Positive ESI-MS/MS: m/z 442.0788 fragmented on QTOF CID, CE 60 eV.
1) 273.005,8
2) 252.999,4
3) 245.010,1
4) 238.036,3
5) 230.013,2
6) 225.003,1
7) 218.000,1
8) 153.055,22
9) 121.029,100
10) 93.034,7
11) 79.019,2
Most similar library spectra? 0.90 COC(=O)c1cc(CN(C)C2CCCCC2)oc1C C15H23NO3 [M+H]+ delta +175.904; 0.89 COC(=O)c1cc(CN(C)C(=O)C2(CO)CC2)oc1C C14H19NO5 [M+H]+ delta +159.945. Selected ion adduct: [M+H]+. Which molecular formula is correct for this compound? C19H15ClF3N3O4. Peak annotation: 273.005 C11H5ClF3N2O+, 121.029 C7H5O2+. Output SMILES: COC(=O)c1cc(CNC(=O)c2cnn(-c3cccc(Cl)c3)c2C(F)(F)F)oc1C.
